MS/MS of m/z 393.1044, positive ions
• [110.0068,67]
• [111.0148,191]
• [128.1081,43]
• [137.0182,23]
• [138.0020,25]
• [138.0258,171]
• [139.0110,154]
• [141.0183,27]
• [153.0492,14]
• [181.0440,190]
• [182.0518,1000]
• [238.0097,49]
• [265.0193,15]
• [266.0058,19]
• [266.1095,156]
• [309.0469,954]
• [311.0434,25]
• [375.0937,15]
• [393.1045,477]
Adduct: [M+H]+
Candidate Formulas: C19H21ClN2O3S (+2.5 ppm), C16H16F4N2O5 (-6.1 ppm), C20H22ClO4P (+6.9 ppm), C10H20F3N6O3PS (-9.2 ppm); 187 CHNOPSFCl formulas within 10 ppm
Formula: C19H21ClN2O3S
Groups: amide, benzene ring, morpholine, thiazole, aryl chloride
Smiles: O=C(Cc1csc(COc2ccc(Cl)cc2)n1)N1CCOCC1C1CC1
Instrument: Bruker timsTOF Pro 2
Collision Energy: stepped 20/40/60 eV
Ccs: 195.2
